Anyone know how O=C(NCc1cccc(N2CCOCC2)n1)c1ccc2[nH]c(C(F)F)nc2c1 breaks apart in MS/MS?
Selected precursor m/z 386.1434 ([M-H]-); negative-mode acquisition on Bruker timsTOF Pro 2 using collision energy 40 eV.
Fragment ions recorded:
Tall [> 30 %] | 316.1214; 346.1316 [C19H16N5O2-]; 386.1438 [C19H18F2N5O2-]
Medium [5–30 %] | 127.0307 [C8H3N2-]; 147.0358 [C8H4FN2-]; 166.0345 [C8H4F2N2-]; 167.0428 [C8H5F2N2-]; 310.1106 [C16H13FN5O-]; 318.1358 [C18H16N5O-]; 366.1375 [C19H17FN5O2-]
Short [≤ 5 %] | 336.1268 [C18H15FN5O-]
Ion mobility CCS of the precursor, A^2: 198.2
